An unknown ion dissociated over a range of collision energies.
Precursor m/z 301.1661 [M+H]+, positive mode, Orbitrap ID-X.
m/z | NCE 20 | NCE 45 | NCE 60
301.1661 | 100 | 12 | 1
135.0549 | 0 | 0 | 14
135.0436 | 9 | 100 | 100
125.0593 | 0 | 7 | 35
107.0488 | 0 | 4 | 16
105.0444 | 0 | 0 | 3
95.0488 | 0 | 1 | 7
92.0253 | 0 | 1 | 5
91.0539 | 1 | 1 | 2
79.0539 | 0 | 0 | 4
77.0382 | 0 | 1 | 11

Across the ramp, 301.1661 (C16H21N4O2+) is the base peak at the low end and 135.0436 (C8H7O2+) at the high end.
Q: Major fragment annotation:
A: 135.0436 C8H7O2+; 107.0488 C7H7O+; 77.0382 C6H5+
Q: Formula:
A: C16H20N4O2
Q: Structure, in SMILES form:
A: COc1cccc(C(=O)N2CCn3c(nnc3C(C)C)C2)c1
Q: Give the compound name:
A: 7-(3-METHOXYBENZOYL)-3-(PROPAN-2-YL)-5H,6H,7H,8H-[1,2,4]TRIAZOLO[4,3-A]PYRAZINE
